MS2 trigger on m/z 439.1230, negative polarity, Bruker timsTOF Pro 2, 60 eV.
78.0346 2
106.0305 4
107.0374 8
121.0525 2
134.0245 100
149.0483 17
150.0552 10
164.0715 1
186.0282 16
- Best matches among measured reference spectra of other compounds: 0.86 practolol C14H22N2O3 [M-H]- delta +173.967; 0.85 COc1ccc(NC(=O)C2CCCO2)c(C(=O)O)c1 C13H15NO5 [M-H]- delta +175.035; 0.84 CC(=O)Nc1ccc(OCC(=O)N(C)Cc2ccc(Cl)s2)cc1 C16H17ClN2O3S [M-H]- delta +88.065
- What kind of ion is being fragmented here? [M+HCOO]-
- State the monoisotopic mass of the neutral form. 394.1253
- Possible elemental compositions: C18H17F3N4O3 (-1.2 ppm), C15H18N6O7 (+2.8 ppm), C21H24F2OS2 (+2.9 ppm), C16H14F4N8 (-7.5 ppm); 168 CHNOPSFCl formulas within 10 ppm
- Deduce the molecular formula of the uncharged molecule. C18H17F3N4O3
- Predicted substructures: amide; alcohol; benzene ring; pyridine; pyrazole; trifluoromethyl
- In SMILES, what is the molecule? CC(=O)Nc1ccc(OCC(O)Cn2nc(C(F)(F)F)c3cnccc32)cc1
